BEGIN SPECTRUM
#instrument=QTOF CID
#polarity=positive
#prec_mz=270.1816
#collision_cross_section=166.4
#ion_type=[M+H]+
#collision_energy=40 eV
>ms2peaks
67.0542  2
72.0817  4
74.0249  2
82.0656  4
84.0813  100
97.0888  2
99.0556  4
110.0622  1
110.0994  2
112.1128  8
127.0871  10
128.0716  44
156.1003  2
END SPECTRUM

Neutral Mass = 269.1739
Precursor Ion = C13H24N3O3+
Diagnostic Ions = 84.0813 = tetrahydropyridinium (piperidine type)
Formula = C13H23N3O3
Groups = urea; carbamate; piperidine
Smiles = CCOC(=O)N1CCC(NC(=O)NCC2CC2)CC1
